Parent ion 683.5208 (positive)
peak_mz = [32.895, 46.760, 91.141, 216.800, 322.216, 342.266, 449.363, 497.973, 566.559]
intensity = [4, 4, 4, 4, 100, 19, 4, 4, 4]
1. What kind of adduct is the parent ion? [2M+H]+
2. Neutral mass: 341.2579
3. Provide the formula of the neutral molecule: C20H31N5
4. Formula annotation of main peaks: 342.266 C20H32N5+
5. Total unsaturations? 8
6. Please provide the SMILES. n1(C(C)C)cc(CNc2cccc(N3CCN(C(C)C)CC3)c2)cn1
7. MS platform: Bruker timsTOF Pro 2
8. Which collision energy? 40 eV
9. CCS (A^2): 266.7
